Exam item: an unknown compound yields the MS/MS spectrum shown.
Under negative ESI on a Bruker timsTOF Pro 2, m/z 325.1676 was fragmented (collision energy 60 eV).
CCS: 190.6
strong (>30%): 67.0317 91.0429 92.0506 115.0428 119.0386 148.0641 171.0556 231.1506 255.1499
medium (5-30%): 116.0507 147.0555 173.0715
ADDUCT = [M-H]-
FORMULA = C18H22N4O2
RDBE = 10
NAME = N-{4-[cyclohexyl(methyl)carbamoyl]phenyl}-1H-pyrazole-3-carboxamide
SMILES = c1cc(NC(=O)c2cc[nH]n2)ccc1C(=O)N(C)C1CCCCC1
